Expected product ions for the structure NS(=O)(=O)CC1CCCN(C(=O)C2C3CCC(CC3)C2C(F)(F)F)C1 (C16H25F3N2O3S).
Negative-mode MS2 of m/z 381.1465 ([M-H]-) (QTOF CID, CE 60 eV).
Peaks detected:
61.971; 9 (NOS-)
63.962; 8 (O2S-)
78.973; 45 (HNO2S-)
79.982; 100 (H2NO2S-)
162.093; 2 (C10H12NO-)
177.071; 23
179.074; 3
Ion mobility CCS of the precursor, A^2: 181.0
